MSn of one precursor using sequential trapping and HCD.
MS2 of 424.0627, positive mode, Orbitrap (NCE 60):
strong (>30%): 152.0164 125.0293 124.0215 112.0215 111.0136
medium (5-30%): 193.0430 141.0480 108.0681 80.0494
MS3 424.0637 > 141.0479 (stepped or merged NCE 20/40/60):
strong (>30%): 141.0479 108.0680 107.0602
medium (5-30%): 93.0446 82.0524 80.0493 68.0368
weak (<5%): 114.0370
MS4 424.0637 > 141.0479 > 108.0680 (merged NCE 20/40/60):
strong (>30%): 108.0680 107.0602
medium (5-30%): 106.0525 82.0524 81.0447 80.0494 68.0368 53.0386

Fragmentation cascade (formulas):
C17H18N3O6S2+ -(C11H9NO6S)-> C6H9N2S+ -(HS)-> C6H8N2+
State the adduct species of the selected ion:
[M+H]+
Elemental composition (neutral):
C17H17N3O6S2
What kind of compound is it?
Carboxylic acids and derivatives / Amino acids, peptides, and analogues
Give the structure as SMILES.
CC(=O)OCC1=C(C(=O)O)N2C(=O)C(NC(=O)CSc3ccncc3)C2SC1
Name:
cephapirin
